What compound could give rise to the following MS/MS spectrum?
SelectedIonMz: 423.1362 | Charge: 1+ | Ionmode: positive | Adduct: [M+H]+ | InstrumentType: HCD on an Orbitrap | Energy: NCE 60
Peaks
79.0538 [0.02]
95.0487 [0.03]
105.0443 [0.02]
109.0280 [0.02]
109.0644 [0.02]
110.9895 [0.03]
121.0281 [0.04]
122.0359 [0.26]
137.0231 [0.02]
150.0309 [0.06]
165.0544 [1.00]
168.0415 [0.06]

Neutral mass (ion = [M+H]+): 423.1362 - 1.0073 = 422.1289 Da.
Mass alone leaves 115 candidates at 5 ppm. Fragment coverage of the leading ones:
C17H23N6O3PS -0.2 ppm, 100%
C18H22F4N2O3S +0.5 ppm, 100%
C18H23ClN6O2S -0.6 ppm, 100%
C15H26N4O6S2 -1.1 ppm, 100%
C23H22N2O4S -2.6 ppm, 100%
NOTE: C23H22N2O4S and C15H26N4O6S2 tie on coverage -> reporting C23H22N2O4S (-2.6 ppm, RDBE 14)
Identify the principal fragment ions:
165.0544 C9H9O3+, loss of C14H14N2OS
150.0309 C8H6O3+, loss of C15H17N2OS
122.0359 C7H6O2+, loss of C16H17N2O2S
121.0281 C7H5O2+, loss of C16H18N2O2S
95.0487 C6H7O+, loss of C17H16N2O3S
Portions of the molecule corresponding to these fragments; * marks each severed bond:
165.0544 *C(=O)c1cccc(OC)c1OC
Formula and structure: C23H22N2O4S; COc1cccc(C(=O)Nc2ccc3c(c2)N(C(=O)c2cccs2)CCC3)c1OC
